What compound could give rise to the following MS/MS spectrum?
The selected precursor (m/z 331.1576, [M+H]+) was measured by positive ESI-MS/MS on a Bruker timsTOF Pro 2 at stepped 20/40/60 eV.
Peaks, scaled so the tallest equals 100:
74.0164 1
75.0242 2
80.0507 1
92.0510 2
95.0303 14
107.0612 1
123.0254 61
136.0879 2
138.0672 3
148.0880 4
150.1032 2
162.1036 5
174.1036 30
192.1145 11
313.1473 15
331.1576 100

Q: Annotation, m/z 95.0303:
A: C6H4F+
Q: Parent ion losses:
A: H2O (water) to 313.1473
Q: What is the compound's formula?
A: C17H19FN4O2
Q: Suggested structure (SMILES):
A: C1CC1c1n[nH]c(C2CCC(CNC(=O)c3ccccc3F)O2)n1
Q: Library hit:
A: N-{[(2R,5S)-5-(3-cyclopropyl-1H-1,2,4-triazol-5-yl)oxolan-2-yl]methyl}-2-fluorobenzamide
